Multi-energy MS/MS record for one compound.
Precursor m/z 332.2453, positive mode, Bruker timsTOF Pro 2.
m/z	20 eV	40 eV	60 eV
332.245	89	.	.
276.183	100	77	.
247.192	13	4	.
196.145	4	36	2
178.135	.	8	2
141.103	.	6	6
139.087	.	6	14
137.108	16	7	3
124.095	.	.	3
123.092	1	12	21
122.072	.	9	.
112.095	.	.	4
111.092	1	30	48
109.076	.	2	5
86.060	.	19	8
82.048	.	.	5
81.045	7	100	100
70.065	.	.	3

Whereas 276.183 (C14H22N5O+) is the most intense fragment under gentle conditions, 81.045 (C4H5N2+) prevails under harsh ones.
Adduct: [M+H]+
Fragments: 276.183 C14H22N5O+, 196.145 C10H18N3O+, 139.087 C7H11N2O+, 137.108 C8H13N2+, 123.092 C7H11N2+, 111.092 C6H11N2+, 86.060 C4H8NO+, 81.045 C4H5N2+
Formula: C18H29N5O
Smiles: CC(C)(C)n1cc(CNC2CCOC2c2c(C)nn(C)c2C)cn1
